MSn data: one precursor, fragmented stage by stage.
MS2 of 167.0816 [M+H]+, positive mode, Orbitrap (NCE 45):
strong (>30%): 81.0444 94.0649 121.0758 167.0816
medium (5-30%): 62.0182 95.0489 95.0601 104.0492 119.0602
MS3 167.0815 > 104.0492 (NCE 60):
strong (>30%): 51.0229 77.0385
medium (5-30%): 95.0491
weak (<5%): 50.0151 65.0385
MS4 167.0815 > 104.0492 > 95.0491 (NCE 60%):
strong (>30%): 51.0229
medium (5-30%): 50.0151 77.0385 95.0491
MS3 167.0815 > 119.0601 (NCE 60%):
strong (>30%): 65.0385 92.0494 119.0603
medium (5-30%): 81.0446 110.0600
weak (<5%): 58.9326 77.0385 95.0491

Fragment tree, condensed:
C8H11N2O2+ -(CH5NO2)-> C7H6N+
C8H11N2O2+ -(CH4O2)-> C7H7N2+
1. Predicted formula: C8H10N2O2
2. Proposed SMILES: O=C(O)C1CCn2cncc2C1
